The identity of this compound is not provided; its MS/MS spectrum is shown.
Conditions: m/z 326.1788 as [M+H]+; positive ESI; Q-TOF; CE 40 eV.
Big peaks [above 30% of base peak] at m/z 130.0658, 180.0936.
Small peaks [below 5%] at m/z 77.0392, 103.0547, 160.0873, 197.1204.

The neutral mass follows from [M+H]+ as 326.1788 - 1.0073 = 325.1715 Da.
Searched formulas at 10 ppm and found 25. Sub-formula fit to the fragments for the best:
C15H21F2N5O +0.3 ppm, 100%
C17H25ClFN3 -1.8 ppm, 100%
C18H20FN5 +3.8 ppm, 100%
Rather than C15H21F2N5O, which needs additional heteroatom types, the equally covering C18H20FN5 is selected (+3.8 ppm, RDBE 11).
The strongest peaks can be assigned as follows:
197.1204 C9H14FN4+, loss of C9H7N
180.0936 C9H11FN3+, loss of C9H10N2
160.0873 C9H10N3+, loss of C9H11FN2
130.0658 C9H8N+, loss of C9H13FN4
Product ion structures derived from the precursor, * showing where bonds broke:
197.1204 *NCC1CC(F)CN1c1cccnn1
180.0936 *CC1CC(F)CN1c1cccnn1
160.0873 *CC1CC(*)CN1c1cccnn1
130.0658 *Cc1cccc2[nH]ccc12
Answer: C18H20FN5, FC1CC(CNCc2cccc3[nH]ccc23)N(c2cccnn2)C1
